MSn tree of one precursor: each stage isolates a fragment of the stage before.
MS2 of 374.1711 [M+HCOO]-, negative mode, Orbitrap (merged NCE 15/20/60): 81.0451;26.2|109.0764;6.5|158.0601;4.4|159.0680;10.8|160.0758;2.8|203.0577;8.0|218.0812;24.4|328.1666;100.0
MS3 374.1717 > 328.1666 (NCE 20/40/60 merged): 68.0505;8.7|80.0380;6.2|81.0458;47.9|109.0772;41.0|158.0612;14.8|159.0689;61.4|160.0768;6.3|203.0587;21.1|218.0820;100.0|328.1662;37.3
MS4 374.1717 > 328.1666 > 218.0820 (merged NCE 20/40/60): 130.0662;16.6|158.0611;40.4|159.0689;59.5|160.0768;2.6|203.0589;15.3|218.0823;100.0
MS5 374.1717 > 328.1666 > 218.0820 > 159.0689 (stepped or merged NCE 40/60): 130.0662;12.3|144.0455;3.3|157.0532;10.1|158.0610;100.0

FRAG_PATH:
C19H24N3O5- -(CH2O2)-> C18H22N3O3- -(C6H10N2)-> C12H12NO3- -(C2H3O2)-> C10H9NO-
- Formula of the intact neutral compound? C18H23N3O3
- Assigned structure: CCn1cc(C2C(C(=O)OC)=C(C)NC3=C2C(=O)CCC3)c(C)n1
- Common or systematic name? methyl 4-(1-ethyl-3-methyl-1H-pyrazol-4-yl)-2-methyl-5-oxo-1,4,5,6,7,8-hexahydro-3-quinolinecarboxylate
